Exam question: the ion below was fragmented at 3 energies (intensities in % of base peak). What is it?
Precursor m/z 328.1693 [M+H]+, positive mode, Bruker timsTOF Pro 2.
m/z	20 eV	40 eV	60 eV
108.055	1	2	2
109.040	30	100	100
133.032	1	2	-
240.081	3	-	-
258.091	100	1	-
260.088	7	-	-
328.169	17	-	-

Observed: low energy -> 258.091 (C10H16N3O3S+) base peak; high energy -> 109.040 (C5H5N2O+) base peak.
{"fragments": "258.091 C10H16N3O3S+, 109.040 C5H5N2O+", "formula": "C15H25N3O3S", "smiles": "CCC(CC)n1nc(C)cc1C(=O)NC1CCS(=O)(=O)CC1"}
